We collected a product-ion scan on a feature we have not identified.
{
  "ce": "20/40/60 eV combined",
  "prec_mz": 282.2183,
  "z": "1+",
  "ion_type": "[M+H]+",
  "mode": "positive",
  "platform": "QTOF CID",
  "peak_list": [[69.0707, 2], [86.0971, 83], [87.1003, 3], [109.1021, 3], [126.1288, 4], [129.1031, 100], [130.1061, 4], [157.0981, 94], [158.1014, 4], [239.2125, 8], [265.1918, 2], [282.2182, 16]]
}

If [M+H]+ is correct, the neutral compound is 282.2183 - 1.0073 = 281.2110 Da.
Mass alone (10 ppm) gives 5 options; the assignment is C15H27N3O2, error +2.5 ppm, RDBE 4.
Explained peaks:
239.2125 C14H27N2O+, loss of isocyanic acid (CHNO)
157.0981 C7H13N2O2+, loss of C8H15N
129.1031 C6H13N2O+, loss of C9H15NO
126.1288 C8H16N+, loss of C7H12N2O2
86.0971 C5H12N+, loss of C10H16N2O2
Cleavage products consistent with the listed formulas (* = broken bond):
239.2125 *NC(C(=O)N1CC(C)(C)C1C1CC1)C(C)(C)C
157.0981 *C(=O)C(NC(N)=O)C(C)(C)C
129.1031 *C(NC(N)=O)C(C)(C)C
126.1288 *N1CC(C)(C)C1C1CC1
Identification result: [1-(2-cyclopropyl-3,3-dimethylazetidin-1-yl)-3,3-dimethyl-1-oxobutan-2-yl]urea (C15H27N3O2) with SMILES CC(C)(C)C(NC(N)=O)C(=O)N1CC(C)(C)C1C1CC1.
